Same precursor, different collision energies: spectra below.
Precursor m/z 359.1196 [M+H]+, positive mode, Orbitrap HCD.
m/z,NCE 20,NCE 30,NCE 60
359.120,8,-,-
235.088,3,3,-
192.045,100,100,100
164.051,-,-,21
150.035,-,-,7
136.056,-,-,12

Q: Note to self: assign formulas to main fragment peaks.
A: 192.045 C10H7FNO2+, 164.051 C9H7FNO+, 136.056 C8H7FN+
Q: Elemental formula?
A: C19H16F2N2O3
Q: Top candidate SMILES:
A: O=C1CCc2cc(C(=O)N3CCOc4cccc(F)c4C3)c(F)cc2N1
Q: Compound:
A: 7-fluoro-6-(6-fluoro-2,3,4,5-tetrahydro-1,4-benzoxazepine-4-carbonyl)-1,2,3,4-tetrahydroquinolin-2-one
